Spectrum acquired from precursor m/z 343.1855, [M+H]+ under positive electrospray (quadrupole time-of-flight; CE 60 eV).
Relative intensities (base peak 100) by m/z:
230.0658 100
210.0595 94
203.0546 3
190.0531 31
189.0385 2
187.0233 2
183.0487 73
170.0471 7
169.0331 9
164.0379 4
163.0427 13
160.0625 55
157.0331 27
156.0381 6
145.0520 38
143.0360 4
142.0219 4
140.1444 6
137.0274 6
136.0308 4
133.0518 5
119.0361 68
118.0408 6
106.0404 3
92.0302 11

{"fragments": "230.0658 C8H7F3N5+, 210.0595 C8H6F2N5+, 183.0487 C7H5F2N4+, 160.0625 C7H6N5+, 119.0361 C5H3N4+", "formula": "C15H21F3N6", "groups": "tertiary amine; aniline nitrogen; piperidine; imidazole; pyrimidine; trifluoromethyl", "smiles": "CCC1CCCCN1CCNc1nc(C(F)(F)F)nc2[nH]cnc12"}
